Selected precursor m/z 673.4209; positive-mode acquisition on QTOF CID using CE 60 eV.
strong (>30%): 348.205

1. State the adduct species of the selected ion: [2M+Na]+
2. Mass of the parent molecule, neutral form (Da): 325.2154
3. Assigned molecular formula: C20H27N3O
